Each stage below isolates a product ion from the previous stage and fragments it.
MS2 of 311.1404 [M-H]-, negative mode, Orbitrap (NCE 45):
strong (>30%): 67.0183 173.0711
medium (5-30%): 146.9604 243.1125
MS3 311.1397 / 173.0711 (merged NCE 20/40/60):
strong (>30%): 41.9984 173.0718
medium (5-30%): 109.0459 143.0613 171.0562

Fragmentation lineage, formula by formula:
C18H19N2O3-, minus C8H10O2 gives C10H9N2O-
formula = C18H20N2O3
smiles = CC(C)C(=O)N1CCCc2ccc(NC(=O)c3ccco3)cc21
